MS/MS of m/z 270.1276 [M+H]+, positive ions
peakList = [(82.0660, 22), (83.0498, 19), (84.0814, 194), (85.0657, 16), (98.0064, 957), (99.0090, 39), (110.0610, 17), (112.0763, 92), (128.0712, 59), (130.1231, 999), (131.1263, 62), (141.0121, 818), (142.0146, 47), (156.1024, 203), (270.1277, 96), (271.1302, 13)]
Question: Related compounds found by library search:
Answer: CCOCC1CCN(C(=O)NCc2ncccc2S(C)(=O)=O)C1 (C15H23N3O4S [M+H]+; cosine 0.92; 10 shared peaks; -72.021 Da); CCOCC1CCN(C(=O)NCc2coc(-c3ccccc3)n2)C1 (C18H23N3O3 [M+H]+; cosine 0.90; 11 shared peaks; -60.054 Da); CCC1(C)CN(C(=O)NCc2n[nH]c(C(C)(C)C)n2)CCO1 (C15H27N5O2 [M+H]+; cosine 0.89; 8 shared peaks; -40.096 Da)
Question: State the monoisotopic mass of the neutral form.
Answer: 269.1198
Question: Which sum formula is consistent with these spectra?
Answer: C12H19N3O2S
Question: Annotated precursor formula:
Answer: C12H20N3O2S+
Question: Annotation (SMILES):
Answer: CCOCC1CCN(C(=O)NCc2nccs2)C1
Question: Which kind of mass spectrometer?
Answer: Bruker timsTOF Pro 2
Question: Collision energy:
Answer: 20/40/60 eV combined
Question: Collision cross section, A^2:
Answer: 162.9
